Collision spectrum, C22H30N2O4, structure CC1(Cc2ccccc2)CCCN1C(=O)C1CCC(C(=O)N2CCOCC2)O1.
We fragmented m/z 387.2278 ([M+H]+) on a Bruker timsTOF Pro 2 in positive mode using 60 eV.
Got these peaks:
(156.102, 100) "C8H14NO2+"
(91.055, 83) "C7H7+"
(117.070, 40) "C9H9+"
(88.076, 30) "C4H10NO+"
(114.055, 28) "C5H8NO2+"
(105.070, 18) "C8H9+"
(97.029, 16) "C5H5O2+"
(184.097, 13) "C9H14NO3+"
(69.034, 13) "C4H5O+"
(86.060, 12) "C4H8NO+"
(70.029, 7) "C3H4NO+"
